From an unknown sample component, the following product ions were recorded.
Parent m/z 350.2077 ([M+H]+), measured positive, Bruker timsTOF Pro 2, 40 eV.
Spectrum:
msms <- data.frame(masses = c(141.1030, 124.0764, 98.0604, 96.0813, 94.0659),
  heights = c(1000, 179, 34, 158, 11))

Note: [M+H]+ assumed; M = 350.2077 - 1.0073 = 349.2004 Da.
Taking C18H27N3O4 from the 28 candidates at 10 ppm (+0.8 ppm error, RDBE 7).
Top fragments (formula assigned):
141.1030 C7H13N2O+, loss of C11H15NO3
124.0764 C7H10NO+, loss of C11H18N2O3
98.0604 C5H8NO+, loss of C13H20N2O3
96.0813 C6H10N+, loss of C12H18N2O4
Annotation: O=C(NCCc1ccc(OC)c(OC)c1)C(C)N1CCC(C(N)=O)C1, C18H27N3O4
